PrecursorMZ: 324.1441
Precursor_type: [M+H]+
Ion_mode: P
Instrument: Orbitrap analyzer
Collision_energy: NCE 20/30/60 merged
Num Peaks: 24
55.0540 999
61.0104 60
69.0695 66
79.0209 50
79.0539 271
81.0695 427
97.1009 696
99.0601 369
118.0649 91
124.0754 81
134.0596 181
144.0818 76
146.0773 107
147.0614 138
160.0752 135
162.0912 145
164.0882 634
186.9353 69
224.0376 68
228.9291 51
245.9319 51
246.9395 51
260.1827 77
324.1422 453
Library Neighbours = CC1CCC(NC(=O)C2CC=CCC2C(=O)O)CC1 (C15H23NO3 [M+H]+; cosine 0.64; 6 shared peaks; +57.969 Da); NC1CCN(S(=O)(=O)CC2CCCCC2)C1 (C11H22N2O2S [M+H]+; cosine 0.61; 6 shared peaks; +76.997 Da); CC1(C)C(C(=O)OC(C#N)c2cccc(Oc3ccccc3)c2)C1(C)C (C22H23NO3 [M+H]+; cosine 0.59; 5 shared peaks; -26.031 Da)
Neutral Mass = 323.1367
Formula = C14H23F2NO3S
Fragments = 164.0882 C7H12F2NO+, 97.1009 C7H13+, 55.0540 C4H7+
Smiles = O=C(NS(=O)(=O)CC1CCCCC1)C1CCCC1C(F)F
